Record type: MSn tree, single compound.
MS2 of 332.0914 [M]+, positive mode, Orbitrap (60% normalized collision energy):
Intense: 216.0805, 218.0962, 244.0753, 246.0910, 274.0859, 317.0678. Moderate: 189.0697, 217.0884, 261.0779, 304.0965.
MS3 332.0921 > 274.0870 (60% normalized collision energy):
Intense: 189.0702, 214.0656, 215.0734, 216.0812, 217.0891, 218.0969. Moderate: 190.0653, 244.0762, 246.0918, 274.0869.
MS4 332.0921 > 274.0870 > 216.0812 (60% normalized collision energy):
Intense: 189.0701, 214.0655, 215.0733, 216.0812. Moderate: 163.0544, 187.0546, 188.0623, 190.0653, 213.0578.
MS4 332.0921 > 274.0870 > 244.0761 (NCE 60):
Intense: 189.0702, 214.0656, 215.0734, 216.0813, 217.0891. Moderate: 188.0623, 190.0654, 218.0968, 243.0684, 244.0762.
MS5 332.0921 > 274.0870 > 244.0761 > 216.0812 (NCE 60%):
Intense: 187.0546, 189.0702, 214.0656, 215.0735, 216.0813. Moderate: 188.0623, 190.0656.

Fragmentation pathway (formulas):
C20H14NO4+ -(C2H2O2)-> C18H12NO2+ -(C2H2O2)-> C16H10N+
C20H14NO4+ -(C2H2O2)-> C18H12NO2+ -(CH2O)-> C17H10NO+ -(CO)-> C16H10N+
- Write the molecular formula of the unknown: C20H14NO4+
- Biosynthetic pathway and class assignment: Alkaloids / Tyrosine alkaloids / Isoquinoline alkaloids
- 2D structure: C[n+]1cc2c3c(ccc2c2ccc4cc5c(cc4c21)OCO5)OCO3
- What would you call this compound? Sanguinarine
- Most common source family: Papaveraceae
